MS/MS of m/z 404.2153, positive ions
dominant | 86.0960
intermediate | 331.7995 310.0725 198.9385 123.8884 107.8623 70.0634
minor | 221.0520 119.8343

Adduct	[M+H]+
Neutral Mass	403.2071
Formula	C22H27F2N3O2
Precursor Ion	C22H28F2N3O2+
Rdbe	10
Smiles	CC(C)(C)C(NC(=O)NC(Cc1ccccc1F)Cc1ccccc1F)C(N)=O
Instrument	Bruker timsTOF Pro 2
Collision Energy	40 eV
Ccs	270.6
